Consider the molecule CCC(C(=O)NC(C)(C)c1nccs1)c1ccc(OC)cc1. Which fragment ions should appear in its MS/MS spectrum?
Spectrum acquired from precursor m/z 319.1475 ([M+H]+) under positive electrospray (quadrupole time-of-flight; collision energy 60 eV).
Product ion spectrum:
77.0392:7[C6H5+] 78.0465:4[C6H6+] 86.0064:7[C3H4NS+] 91.0547:25[C7H7+] 98.0064:9 121.0651:100[C8H9O+] 126.0376:45[C6H8NS+] 134.0731:5[C9H10O+]
